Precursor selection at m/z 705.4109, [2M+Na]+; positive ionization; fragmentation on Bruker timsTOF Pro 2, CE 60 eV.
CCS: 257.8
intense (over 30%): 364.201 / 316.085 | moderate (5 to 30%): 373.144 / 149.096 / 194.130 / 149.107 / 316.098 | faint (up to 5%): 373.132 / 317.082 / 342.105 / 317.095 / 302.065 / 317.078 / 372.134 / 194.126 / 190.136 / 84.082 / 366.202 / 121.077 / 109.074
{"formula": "C20H27N3O2", "smiles": "CCC(c1ccncc1)N(C)C(=O)NC(C)c1cc(C)ccc1OC"}
